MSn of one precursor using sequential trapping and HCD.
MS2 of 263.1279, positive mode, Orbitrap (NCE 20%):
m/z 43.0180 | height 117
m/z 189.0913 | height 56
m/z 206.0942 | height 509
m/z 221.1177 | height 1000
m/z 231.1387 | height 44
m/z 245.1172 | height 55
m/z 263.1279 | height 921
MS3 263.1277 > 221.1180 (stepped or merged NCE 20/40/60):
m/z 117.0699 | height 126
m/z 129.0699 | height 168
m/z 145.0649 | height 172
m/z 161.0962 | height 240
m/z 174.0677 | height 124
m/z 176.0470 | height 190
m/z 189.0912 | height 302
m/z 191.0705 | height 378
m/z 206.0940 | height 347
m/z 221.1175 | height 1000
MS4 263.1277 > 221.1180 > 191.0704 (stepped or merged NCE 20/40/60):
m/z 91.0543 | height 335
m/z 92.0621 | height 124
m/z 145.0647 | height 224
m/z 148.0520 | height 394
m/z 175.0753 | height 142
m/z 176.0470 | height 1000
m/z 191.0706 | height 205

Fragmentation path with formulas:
C15H19O4+ -(C2H2O)-> C13H17O3+ -(C2H6)-> C11H11O3+
Q: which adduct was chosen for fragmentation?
[M+H]+
What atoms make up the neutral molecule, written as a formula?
C15H18O4
Compound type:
Terpene lactones
NP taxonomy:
Terpenoids > Sesquiterpenoids
In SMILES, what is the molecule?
O=C1C=C2C(C)CC3OC(=O)C(=C)C3CC2(C)C1O
Compound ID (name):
1-Dehydroperuvinine
Which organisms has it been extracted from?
Parthenium tomentosum
